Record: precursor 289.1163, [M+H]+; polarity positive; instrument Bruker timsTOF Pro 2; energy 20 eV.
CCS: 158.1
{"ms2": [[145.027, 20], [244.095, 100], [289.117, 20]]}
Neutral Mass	288.1086
Candidate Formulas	C15H19ClF2O (-0.8 ppm), C13H15F3N2O2 (+1.6 ppm), C11H20N4OS2 (+4.1 ppm), C16H14F2N2O (+5.6 ppm); 32 CHNOPSFCl formulas within 10 ppm
Formula	C13H15F3N2O2
Fragments	244.095 C12H13F3NO+; 145.027 C7H4F3+
Neutral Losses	CH3NO (formamide (or NH3 + CO)) to 244.095
Groups	amide, tertiary amine, benzene ring, morpholine, aryl fluoride
Smiles	CC1OCCN(Cc2cc(F)c(F)cc2F)C1C(N)=O
